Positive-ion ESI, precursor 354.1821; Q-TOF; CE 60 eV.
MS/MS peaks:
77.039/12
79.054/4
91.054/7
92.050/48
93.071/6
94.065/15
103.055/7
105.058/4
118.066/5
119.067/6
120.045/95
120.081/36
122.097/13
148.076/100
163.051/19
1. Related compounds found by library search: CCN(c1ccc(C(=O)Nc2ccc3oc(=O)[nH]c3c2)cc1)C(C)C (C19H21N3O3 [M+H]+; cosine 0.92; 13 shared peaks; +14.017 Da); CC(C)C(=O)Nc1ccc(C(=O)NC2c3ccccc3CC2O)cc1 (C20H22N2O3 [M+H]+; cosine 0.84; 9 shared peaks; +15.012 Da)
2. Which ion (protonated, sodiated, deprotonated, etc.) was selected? [M+H]+
3. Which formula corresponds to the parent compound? C20H23N3O3
4. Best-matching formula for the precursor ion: C20H24N3O3+
5. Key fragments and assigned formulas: 163.051 C8H7N2O2+, 148.076 C9H10NO+, 122.097 C8H12N+, 120.081 C8H10N+, 120.045 C7H6NO+, 94.065 C6H8N+, 92.050 C6H6N+, 77.039 C6H5+
6. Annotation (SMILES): CCN(c1ccc(C(=O)Nc2ccc3c(c2)oc(=O)n3C)cc1)C(C)C
